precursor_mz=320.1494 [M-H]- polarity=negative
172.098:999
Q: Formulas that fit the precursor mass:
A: C8H22F3N7OS (+2.5 ppm), C17H23NO5 (-2.9 ppm), C13H19F4N5 (-3.1 ppm), C11H21F2N7S (+6.1 ppm), C9H23F3N5O2P (+7.9 ppm); 28 CHNOPSFCl formulas within 10 ppm
Q: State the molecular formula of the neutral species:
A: C17H23NO5
Q: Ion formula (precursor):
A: C17H22NO5-
Q: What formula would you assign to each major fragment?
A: 172.098 C8H14NO3-
Q: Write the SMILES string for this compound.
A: COc1ccccc1CC(=O)N(CCC(=O)O)C1CCOCC1
Q: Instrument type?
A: Bruker timsTOF Pro 2
Q: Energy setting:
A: 20 eV
Q: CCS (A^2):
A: 199.6
